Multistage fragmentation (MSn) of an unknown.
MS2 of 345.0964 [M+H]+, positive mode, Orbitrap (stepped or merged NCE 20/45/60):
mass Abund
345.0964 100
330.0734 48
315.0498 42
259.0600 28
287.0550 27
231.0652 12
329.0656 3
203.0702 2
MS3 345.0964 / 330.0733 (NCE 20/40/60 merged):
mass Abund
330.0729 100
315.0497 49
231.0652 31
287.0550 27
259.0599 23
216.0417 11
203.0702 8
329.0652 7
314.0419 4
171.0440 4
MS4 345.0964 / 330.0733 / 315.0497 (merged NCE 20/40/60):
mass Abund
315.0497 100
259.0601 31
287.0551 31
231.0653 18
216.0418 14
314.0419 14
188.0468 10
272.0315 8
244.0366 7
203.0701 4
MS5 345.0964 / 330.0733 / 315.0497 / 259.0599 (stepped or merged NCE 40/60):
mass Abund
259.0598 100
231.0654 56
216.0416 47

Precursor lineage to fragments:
C18H17O7+, minus CH3 gives C17H14O7+, minus CH3 gives C16H11O7+, minus C2O2 gives C14H11O5+
Formula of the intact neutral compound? C18H16O7
Class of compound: Flavonoids
Natural-product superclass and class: Shikimates and Phenylpropanoids; Flavonoids; Flavonols
Write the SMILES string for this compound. COc1cc(O)c2c(=O)c(OC)c(-c3ccc(OC)c(O)c3)oc2c1
Substance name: Ayanin
